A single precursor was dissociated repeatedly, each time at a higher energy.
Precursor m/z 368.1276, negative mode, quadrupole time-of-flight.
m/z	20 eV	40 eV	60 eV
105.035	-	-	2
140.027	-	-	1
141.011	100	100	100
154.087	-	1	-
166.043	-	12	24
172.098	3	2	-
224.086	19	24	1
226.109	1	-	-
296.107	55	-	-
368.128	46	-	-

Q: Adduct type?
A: [M-H]-
Q: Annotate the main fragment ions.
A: 296.107 C15H19ClNO3-; 224.086 C12H15ClNO-; 166.043 C9H9ClN-; 141.011 C7H6ClO-
Q: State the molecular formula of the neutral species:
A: C18H24ClNO5
Q: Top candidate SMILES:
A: Cc1cc(OC(C)C(=O)N(CCC(=O)O)C2CCOCC2)ccc1Cl
